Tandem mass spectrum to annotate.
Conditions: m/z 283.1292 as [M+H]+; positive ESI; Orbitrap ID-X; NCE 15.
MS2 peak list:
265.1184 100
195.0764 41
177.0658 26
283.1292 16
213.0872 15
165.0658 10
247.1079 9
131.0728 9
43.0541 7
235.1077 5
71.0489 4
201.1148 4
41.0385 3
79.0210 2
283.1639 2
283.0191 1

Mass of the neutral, [M+H]+ basis: 283.1292 - 1.0073 = 282.1219 Da
How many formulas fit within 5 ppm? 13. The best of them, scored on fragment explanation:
C12H24FO2PS +0.2 ppm, 79%
C13H18N2O5 +1.2 ppm, 95%
C11H20F2N2O2S +2.0 ppm, 79%
Alternative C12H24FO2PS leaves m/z 177.0658 unexplained; C13H18N2O5 annotates it as C9H9N2O2+.
Best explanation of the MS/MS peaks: C13H18N2O5 (+1.2 ppm, RDBE 6).
Fragment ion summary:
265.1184 C13H17N2O4+, loss of water (H2O)
213.0872 C9H13N2O4+, loss of C4H6O
195.0764 C9H11N2O3+, loss of C4H8O2
177.0658 C9H9N2O2+, loss of C4H10O3
165.0658 C8H9N2O2+, loss of C5H10O3
Explained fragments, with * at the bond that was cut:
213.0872 *NC(CO)C(O)c1ccc([N+](=O)[O-])cc1
195.0764 *NC(CO)C(O)c1ccc([N+](*)=O)cc1
Here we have Corynecin III, C13H18N2O5, whose SMILES is C(CO)(NC(=O)C(C)C)C(O)c1ccc([N+](=O)[O-])cc1.
Compound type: Benzenoids / Benzene and substituted derivatives
